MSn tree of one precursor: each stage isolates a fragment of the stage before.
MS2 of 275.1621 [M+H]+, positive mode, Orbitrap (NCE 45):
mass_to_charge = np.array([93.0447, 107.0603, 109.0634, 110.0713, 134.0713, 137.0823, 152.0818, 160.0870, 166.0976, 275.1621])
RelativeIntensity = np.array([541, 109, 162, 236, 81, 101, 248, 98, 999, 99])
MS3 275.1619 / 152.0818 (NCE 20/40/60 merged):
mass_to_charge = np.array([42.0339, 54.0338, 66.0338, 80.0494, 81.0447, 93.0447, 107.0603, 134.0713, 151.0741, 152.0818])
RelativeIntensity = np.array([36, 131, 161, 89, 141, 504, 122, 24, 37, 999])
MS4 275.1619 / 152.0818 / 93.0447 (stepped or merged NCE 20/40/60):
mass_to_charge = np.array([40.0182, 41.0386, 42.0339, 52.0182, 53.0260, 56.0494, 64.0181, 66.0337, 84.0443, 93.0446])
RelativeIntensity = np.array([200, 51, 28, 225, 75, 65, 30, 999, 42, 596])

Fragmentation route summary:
C13H19N6O+, minus C6H9N3 gives C7H10N3O+, minus C2H5NO gives C5H5N2+
Give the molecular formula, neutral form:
C13H18N6O
Translate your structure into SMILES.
COCc1nc(C)cc(N2CC(c3n[nH]c(C)n3)C2)n1
